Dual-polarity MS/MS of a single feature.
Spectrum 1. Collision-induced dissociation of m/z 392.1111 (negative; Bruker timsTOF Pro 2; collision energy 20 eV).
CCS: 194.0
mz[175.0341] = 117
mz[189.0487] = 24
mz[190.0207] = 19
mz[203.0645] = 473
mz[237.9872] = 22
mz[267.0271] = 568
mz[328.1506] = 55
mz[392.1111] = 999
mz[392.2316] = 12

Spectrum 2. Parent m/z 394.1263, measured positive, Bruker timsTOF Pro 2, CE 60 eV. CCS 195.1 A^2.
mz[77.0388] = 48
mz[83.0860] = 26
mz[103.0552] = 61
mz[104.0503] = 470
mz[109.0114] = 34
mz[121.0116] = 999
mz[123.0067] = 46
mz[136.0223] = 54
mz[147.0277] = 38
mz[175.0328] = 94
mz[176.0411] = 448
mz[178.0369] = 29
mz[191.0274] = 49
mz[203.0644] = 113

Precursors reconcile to 393.1184 from 392.1111 as [M-H]-; 393.1190 from 394.1263 as [M+H]+.
Candidate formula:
C18H23N3O3S2
Fragmentation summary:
from the [M+H]+ precursor, 176.0411 C9H8N2S+, 175.0328 C9H7N2S+, 77.0388 C6H5+
Proposed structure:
S(=O)(=O)(Cc1nnc(-c2ccccc2)s1)C(C)C(=O)NC1CCCCC1
